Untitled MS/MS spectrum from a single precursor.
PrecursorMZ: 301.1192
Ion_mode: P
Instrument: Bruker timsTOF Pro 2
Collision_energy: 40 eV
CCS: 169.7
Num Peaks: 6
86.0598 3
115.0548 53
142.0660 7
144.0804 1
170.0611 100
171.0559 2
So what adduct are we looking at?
[M+H]+
What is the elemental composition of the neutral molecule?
C16H16N2O4
Structure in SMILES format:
O=C(O)C1COCCN1C(=O)c1ccc(-c2ccccc2)[nH]1
